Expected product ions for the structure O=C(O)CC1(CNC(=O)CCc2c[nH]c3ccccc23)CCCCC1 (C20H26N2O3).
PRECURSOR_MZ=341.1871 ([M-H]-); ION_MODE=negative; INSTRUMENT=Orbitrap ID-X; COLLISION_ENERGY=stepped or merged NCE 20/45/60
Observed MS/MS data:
picco 41.0027: 3 (C2HO-); picco 142.0651: 5 (C10H8N-); picco 144.0807: 5 (C10H10N-); picco 152.1069: 38 (C9H14NO-); picco 168.1380: 78 (C10H18NO-)
picco 170.1174: 27 (C9H16NO2-); picco 297.1951: 5 (C19H25N2O-); picco 341.1845: 100 (C20H25N2O3-)
